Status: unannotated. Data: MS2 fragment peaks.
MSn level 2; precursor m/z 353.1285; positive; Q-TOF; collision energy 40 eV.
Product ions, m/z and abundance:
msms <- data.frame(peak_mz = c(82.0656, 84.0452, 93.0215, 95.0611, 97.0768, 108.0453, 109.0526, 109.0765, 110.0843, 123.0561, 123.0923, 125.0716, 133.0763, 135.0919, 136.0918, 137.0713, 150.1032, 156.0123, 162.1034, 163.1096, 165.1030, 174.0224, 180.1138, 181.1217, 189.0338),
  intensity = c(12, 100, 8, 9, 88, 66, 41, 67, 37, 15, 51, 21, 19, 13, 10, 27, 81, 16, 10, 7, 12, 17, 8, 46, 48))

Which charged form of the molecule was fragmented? [M+H]+
How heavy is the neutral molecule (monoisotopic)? 352.1205
Elemental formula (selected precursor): C15H21N4O4S+
Note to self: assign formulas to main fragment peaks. 150.1032 C8H12N3+, 137.0713 C7H9N2O+, 123.0923 C7H11N2+, 110.0843 C6H10N2+, 109.0765 C6H9N2+, 108.0453 C6H6NO+, 97.0768 C5H9N2+, 84.0452 C4H6NO+
m/z 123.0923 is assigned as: C7H11N2+
Product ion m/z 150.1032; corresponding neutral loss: C7H9NO4S
What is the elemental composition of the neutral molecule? C15H20N4O4S
Double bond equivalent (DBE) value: 8
Contained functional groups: methoxy, sulfonamide, pyridine, pyrazole
Identify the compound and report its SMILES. COc1cncc(S(=O)(=O)NC2CCOC2c2cnn(C)c2C)c1
